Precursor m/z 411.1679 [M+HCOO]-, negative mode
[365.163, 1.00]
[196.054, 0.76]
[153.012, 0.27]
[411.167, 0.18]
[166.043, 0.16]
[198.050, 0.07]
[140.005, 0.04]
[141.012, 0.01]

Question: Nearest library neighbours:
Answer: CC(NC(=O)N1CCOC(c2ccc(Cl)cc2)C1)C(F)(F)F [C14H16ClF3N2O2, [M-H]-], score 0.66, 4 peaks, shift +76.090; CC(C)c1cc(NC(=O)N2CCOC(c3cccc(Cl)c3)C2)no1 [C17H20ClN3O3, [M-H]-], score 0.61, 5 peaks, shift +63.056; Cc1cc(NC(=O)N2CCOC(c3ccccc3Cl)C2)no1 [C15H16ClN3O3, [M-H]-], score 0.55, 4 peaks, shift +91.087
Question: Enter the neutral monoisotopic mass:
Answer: 366.1710
Question: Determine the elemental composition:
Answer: C19H27ClN2O3
Question: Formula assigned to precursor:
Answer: C20H28ClN2O5-
Question: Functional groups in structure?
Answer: urea, benzene ring, morpholine, aryl chloride
Question: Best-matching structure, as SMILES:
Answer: CC1(C)CC(CNC(=O)N2CCOC(c3cccc(Cl)c3)C2)CCO1
Question: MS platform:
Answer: Bruker timsTOF Pro 2
Question: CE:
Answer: stepped 20/40/60 eV
Question: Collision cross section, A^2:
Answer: 203.2
